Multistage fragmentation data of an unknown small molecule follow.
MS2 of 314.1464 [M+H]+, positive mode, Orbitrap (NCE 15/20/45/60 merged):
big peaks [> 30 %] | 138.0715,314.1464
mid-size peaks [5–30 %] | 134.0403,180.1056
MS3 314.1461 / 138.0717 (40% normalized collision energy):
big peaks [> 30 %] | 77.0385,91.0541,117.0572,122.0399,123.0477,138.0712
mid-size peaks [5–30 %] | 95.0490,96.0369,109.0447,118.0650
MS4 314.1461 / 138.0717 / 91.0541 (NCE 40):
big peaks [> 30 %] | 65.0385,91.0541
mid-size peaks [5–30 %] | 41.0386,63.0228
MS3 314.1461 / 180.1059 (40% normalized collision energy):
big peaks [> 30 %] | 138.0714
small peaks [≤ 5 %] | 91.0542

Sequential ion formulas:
C18H18F2N3+, minus C10H9FN2 gives C8H9FN+, minus CH2FN gives C7H7+
C18H18F2N3+, minus C8H5FN gives C10H13FN2+
{"formula": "C18H17F2N3", "smiles": "N#Cc1ccc(CN2CCN(c3ccccc3F)CC2)c(F)c1"}
